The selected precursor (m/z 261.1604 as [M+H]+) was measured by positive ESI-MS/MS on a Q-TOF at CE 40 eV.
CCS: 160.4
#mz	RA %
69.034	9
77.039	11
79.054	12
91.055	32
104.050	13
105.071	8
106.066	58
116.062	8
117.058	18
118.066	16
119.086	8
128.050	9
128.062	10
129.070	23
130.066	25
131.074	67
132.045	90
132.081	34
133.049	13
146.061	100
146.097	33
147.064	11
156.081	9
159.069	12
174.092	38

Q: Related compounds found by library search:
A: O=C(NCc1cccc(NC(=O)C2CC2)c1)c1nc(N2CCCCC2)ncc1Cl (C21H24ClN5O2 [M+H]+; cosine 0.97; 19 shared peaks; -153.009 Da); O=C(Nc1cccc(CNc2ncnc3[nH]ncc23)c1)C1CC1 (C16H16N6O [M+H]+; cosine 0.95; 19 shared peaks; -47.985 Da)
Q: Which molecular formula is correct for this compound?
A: C15H20N2O2
Q: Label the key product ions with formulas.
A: 174.092 C11H12NO+; 146.097 C10H12N+; 146.061 C9H8NO+; 132.081 C9H10N+; 132.045 C8H6NO+; 131.074 C9H9N+; 106.066 C7H8N+; 91.055 C7H7+
Q: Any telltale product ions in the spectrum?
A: 91.055 = benzyl/tropylium
Q: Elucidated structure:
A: CC(C)C(=O)NCc1cccc(NC(=O)C2CC2)c1
